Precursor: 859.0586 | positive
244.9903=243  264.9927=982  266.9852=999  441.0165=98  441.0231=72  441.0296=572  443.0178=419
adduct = [2M+Na]+
formula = C20H13ClF2N2O2S
precursor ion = C40H26Cl2F4N4NaO4S2+
instrument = Bruker timsTOF Pro 2
collision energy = 60 eV
ccs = 261.1
